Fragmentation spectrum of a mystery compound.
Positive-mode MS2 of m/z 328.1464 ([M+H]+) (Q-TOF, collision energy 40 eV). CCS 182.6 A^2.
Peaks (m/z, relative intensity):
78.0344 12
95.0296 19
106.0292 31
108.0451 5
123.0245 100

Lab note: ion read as [M+H]+, so M = 328.1464 - 1.0073 = 327.1391 Da.
Taking C18H18FN3O2 from the 44 candidates at 10 ppm (+2.5 ppm error, RDBE 11).
Subformula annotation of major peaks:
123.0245 C7H4FO+, loss of C11H15N3O
106.0292 C6H4NO+, loss of C12H15FN2O
95.0296 C6H4F+, loss of C12H15N3O2
78.0344 C5H4N+, loss of C13H15FN2O2
Matched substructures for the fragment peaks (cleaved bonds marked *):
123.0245 *C(=O)c1ccc(F)cc1
106.0292 *C(=O)c1cccnc1
95.0296 *c1ccc(F)cc1
78.0344 *c1cccnc1
So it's c1cncc(C(=O)N2CCC(NC(=O)c3ccc(F)cc3)CC2)c1, which fits C18H18FN3O2.
